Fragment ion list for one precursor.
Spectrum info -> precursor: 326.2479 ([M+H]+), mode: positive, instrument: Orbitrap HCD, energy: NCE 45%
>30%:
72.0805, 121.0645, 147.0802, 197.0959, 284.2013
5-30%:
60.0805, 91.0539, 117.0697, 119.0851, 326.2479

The [M+H]+ assignment implies a neutral mass of 326.2479 - 1.0073 = 325.2406 Da.
Only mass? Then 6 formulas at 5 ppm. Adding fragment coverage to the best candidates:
C22H31NO +0.2 ppm, 100%
C14H33ClFN5 -0.7 ppm, 66%
C12H29F2N7O +1.4 ppm, 43%
C19H32FNO2 -3.3 ppm, 55%
Formula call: C22H31NO | +0.2 ppm | RDBE 8
Explained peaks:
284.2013 C19H26NO+, loss of propene (C3H6)
197.0959 C14H13O+, loss of C8H19N
147.0802 C10H11O+, loss of C12H21N
121.0645 C8H9O+, loss of C14H23N
119.0851 C9H11+, loss of C13H21NO
117.0697 C9H9+, loss of C13H23NO
72.0805 C4H10N+, loss of C18H22O
Bond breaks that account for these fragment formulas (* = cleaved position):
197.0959 *C(c1ccccc1)c1cc(C)ccc1O
147.0802 *CCC(*)c1cc(C)ccc1O
121.0645 *C(*)c1cc(C)ccc1O
119.0851 *CCC(*)c1ccccc1
Chemical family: Diphenylmethanes
Identified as tolterodine (C22H31NO); SMILES: Cc1ccc(O)c(C(CCN(C(C)C)C(C)C)c2ccccc2)c1
